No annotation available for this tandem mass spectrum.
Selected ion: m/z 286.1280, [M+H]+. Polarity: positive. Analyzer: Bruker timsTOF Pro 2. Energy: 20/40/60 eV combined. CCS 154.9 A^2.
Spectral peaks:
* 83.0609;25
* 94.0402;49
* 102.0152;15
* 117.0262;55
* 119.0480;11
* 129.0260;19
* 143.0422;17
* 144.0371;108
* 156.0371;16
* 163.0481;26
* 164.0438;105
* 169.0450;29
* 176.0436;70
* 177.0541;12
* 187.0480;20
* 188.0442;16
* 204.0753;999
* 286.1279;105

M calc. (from [M+H]+): 286.1280 - 1.0073 = 285.1207 Da
Neutral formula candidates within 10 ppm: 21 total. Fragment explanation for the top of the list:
C7H20FN7S2 +0.6 ppm, 91%
C9H15F4N5O -1.9 ppm, 78%
C12H14F3N5 +2.1 ppm, 97%
Highest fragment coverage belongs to C12H14F3N5, which deviates by +2.1 ppm and has RDBE 7.
Interpretation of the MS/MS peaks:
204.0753 C8H9F3N3+, loss of C4H6N2
176.0436 C6H5F3N3+, loss of C6H10N2
164.0438 C5H5F3N3+, loss of C7H10N2
144.0371 C5H4F2N3+, loss of C7H11FN2
94.0402 C4H4N3+, loss of C8H11F3N2
Explained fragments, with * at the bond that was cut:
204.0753 *CC(C)Nc1nccc(C(F)(F)F)n1
176.0436 *C(*)Nc1nccc(C(F)(F)F)n1
164.0438 *Nc1nccc(C(F)(F)F)n1
94.0402 *Nc1nccc(*)n1
Output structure Cc1cnn(CC(C)Nc2nccc(C(F)(F)F)n2)c1, formula C12H14F3N5.
